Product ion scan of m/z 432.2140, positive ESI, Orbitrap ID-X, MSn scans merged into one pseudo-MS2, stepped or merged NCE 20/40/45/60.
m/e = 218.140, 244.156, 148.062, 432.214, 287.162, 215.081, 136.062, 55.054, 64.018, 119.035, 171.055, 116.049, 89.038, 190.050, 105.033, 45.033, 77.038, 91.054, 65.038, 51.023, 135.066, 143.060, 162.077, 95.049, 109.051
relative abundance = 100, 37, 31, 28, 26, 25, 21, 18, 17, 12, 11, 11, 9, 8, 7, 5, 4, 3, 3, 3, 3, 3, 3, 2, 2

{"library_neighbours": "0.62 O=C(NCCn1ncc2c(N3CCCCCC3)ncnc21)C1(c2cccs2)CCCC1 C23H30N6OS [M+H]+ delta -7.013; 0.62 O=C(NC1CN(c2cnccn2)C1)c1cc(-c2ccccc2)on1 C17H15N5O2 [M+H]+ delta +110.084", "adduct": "[M+H]+", "formula": "C23H25N7O2", "fragments": "287.162 C14H19N6O+; 244.156 C13H18N5+; 218.140 C11H16N5+; 215.081 C12H11N2O2+; 148.062 C6H6N5+", "diagnostic_ions": "77.038 = phenyl", "smiles": "O=C(NCCn1ncc2c(N3CCCCCC3)ncnc21)c1cc(-c2ccccc2)on1"}
